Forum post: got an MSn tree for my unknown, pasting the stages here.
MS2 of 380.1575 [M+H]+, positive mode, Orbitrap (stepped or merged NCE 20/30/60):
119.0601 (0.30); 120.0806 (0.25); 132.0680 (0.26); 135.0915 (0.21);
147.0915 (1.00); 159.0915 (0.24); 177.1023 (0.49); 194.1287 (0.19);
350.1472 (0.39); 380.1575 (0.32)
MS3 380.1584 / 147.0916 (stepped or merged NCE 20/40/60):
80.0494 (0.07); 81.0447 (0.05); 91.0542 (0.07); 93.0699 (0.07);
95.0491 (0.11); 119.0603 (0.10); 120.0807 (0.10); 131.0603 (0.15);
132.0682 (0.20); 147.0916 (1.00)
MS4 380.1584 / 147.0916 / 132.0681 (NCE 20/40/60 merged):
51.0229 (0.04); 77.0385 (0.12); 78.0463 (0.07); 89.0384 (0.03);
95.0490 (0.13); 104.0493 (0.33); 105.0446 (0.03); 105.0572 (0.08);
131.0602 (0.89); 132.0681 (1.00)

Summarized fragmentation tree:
C19H21F3N3O2+, minus C10H10F3NO2 gives C9H11N2+, minus CH3 gives C8H8N2+
Question: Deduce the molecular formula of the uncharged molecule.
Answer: C19H20F3N3O2
Question: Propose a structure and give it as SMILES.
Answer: O=C(Cc1ccc(C(F)(F)F)cc1)N1CCc2[nH]cnc2C12CCOCC2
